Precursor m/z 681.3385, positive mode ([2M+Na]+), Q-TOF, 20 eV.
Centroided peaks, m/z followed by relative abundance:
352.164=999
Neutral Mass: 329.1739
Formula: C18H23N3O3
